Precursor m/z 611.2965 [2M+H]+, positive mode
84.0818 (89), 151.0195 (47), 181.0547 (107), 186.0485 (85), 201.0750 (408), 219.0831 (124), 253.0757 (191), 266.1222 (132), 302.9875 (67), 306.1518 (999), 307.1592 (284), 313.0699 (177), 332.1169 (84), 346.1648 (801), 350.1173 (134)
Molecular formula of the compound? C17H23NO2S. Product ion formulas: 306.1518 C17H24NO2S+, 266.1222 C14H20NO2S+, 219.0831 C13H15OS+. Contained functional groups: amide; alcohol; thioether; benzene ring; pyrrolidine. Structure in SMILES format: C(=O)(c1cc(C)ccc1SC1CCCC1)N1CCC(O)C1. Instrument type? Bruker timsTOF Pro 2. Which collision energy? stepped 20/40/60 eV. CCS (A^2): 238.7.
